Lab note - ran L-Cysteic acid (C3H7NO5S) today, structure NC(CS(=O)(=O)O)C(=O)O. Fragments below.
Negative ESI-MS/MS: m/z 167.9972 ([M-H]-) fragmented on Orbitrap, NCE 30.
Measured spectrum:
<mz>71.0132 80.9645 86.0240 150.9697 167.9963</mz>
<intensity>53.5 100.0 15.5 40.5 45.5</intensity>
<label>"C3H3O2-" "" "" "" ""</label>
